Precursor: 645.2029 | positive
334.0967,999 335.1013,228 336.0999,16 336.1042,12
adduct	[2M+Na]+
formula	C17H14FN3O2
instrument	Bruker timsTOF Pro 2
collision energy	20 eV
ccs	241.3
